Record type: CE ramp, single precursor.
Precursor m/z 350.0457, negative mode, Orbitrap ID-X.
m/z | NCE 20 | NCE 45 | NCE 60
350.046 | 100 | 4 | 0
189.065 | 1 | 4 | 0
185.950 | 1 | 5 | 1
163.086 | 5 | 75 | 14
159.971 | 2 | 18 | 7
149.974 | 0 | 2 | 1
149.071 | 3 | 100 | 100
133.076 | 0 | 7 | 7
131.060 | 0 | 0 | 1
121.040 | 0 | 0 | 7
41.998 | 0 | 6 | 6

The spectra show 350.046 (C16H14Cl2N3O2-) as the strongest signal at low energy, with 149.071 (C8H9N2O-) taking its place at high energy.
1. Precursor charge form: [M-H]-
2. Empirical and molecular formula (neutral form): C16H15Cl2N3O2
3. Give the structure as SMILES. C1CCCc2c1ncn(CC(=O)Nc1ccc(Cl)c(Cl)c1)c2=O
